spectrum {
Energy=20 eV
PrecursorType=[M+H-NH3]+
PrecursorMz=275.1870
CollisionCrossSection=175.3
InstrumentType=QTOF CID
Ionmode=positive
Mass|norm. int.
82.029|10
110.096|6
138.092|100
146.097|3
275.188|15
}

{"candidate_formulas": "C15H25N5O (+1.2 ppm), C12H26FN5O2 (-2.7 ppm), C15H33NS2 (+2.9 ppm), C13H30N3O2P (-4.4 ppm); 6 CHNOPSFCl formulas within 10 ppm", "formula": "C15H25N5O", "fragments": "138.092 C8H12NO+; 110.096 C7H12N+; 82.029 C4H4NO+", "smiles": "CC(C)(C)c1nc(Cn2cc(C(N)C(C)(C)C)nn2)co1", "name": "1-{1-[(2-tert-butyl-1,3-oxazol-4-yl)methyl]-1H-1,2,3-triazol-4-yl}-2,2-dimethylpropan-1-amine"}
